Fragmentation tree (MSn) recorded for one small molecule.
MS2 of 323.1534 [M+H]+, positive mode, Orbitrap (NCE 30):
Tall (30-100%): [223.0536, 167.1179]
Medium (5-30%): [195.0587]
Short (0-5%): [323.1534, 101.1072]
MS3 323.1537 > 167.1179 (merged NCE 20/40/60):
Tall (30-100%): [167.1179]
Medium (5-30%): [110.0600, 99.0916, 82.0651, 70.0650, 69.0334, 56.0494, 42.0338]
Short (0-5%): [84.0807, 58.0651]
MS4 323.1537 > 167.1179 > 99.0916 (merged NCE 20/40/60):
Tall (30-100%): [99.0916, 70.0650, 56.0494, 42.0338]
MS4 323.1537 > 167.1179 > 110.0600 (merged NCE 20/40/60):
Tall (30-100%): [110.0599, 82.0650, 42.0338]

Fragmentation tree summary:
C15H23N4O2S+ -(C6H8N2OS)-> C9H15N2O+ -(C4H4O)-> C5H11N2+
C15H23N4O2S+ -(C6H8N2OS)-> C9H15N2O+ -(C3H7N)-> C6H8NO+
1. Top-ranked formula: C15H22N4O2S
2. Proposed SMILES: Cc1nc2n(c(=O)c1C)C(CC(=O)N1CCN(C)CC1)CS2
